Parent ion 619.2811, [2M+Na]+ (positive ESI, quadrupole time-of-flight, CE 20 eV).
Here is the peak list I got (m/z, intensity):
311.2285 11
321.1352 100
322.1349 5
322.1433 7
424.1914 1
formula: C13H22N4O2S
precursor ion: C26H44N8NaO4S2+
fragments: 321.1352 C13H22N4NaO2S+
